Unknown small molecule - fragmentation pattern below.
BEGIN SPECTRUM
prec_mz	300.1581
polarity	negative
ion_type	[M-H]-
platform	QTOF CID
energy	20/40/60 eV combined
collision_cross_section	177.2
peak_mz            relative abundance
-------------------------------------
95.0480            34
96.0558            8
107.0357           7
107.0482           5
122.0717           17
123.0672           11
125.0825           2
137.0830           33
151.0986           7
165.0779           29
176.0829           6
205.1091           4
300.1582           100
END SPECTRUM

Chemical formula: C14H19N7O
Which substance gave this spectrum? N-(2-ethylpyrimidin-5-yl)-3,7-dimethyl-5H,6H,7H,8H-[1,2,4]triazolo[4,3-a]pyrazine-6-carboxamide
Inferred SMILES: n1nc2n(c1C)CC(C(=O)Nc1cnc(CC)nc1)N(C)C2
